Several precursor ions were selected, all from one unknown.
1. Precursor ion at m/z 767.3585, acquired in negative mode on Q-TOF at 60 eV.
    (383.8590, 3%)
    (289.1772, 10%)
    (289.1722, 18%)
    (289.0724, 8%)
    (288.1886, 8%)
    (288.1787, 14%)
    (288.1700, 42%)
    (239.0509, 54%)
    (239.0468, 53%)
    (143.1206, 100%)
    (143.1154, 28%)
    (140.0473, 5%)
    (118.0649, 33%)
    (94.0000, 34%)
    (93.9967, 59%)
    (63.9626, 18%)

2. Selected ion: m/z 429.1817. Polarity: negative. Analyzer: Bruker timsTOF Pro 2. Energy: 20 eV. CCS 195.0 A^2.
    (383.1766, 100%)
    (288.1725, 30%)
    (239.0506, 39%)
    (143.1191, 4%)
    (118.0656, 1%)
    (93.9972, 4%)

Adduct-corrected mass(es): 384.1829 from 767.3585 as [2M-H]-; 384.1835 from 429.1817 as [M+HCOO]-.
Give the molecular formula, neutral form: C17H28N4O4S. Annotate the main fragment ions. from the [M+HCOO]- precursor, 383.1766 C17H27N4O4S-; 288.1725 C16H22N3O2-; 143.1191 C7H15N2O-; 93.9972 CH4NO2S-. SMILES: CNS(=O)(=O)Cc1ccc(CNC(=O)N(C)CC(=O)NC(C)(C)C)cc1.
